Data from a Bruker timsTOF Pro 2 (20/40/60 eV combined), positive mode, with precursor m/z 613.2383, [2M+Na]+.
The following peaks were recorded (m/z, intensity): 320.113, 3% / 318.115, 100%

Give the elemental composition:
C15H21NO3S
